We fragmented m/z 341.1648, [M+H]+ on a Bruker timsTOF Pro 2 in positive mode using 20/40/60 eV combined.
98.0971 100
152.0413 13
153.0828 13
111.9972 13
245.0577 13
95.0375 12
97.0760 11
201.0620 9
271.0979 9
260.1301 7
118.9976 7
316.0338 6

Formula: C15H24N4O3S
Identify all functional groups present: amide, sulfonamide, piperidine, pyrazole
Which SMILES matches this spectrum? Cc1cnn(CC2CCCCN2C(=O)CN2CCCS2(=O)=O)c1
